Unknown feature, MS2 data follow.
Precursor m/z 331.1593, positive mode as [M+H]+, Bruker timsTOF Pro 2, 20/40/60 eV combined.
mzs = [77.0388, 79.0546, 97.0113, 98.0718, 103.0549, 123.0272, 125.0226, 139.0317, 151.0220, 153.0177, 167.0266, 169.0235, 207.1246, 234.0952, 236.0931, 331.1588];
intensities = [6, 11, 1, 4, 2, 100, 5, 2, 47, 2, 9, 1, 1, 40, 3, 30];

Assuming [M+H]+, subtracting the adduct gives 331.1593 - 1.0073 = 330.1520 Da for the neutral.
46 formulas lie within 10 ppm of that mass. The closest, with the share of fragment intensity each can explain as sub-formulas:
C14H23FN4O2S -1.7 ppm, 100%
C17H22N4OS +1.8 ppm, 97%
C15H27N2O2PS -3.2 ppm, 96%
C14H20F2N4O3 +5.1 ppm, 99%
Fragment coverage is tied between C17H22N4OS and C14H23FN4O2S; the assignment is C17H22N4OS (+1.8 ppm, RDBE 9).
Taking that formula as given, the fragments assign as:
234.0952 C13H16NOS+, loss of C4H7N3
151.0220 C8H7OS+, loss of C9H16N4
123.0272 C7H7S+, loss of C10H16N4O
98.0718 C4H8N3+, loss of C13H15NOS
Assigned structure Cc1nc(C)n(C2CCCN(C(=O)c3sccc3C3CC3)C2)n1; molecular formula C17H22N4OS.
